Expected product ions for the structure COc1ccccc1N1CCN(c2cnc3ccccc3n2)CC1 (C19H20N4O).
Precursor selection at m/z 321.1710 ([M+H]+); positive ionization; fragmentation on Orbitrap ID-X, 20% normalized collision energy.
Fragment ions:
150.091 (7) <C9H12NO+>, 172.087 (100) <C10H10N3+>, 198.103 (8) <C12H12N3+>, 321.171 (81) <C19H21N4O+>
